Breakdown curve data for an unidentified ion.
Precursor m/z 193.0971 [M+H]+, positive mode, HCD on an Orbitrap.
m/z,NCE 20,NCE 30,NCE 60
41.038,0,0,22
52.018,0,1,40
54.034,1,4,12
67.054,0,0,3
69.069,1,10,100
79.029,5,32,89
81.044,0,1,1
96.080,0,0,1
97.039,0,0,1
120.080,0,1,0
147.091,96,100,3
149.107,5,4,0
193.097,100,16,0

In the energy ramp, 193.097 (C10H13N2O2+) starts as the base peak and 69.069 (C5H9+) ends as it.
fragments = 147.091 C9H11N2+, 79.029 C4H3N2+, 69.069 C5H9+, 41.038 C3H5+
formula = C10H12N2O2
smiles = O=C(O)c1ccnc(C2CCCC2)n1
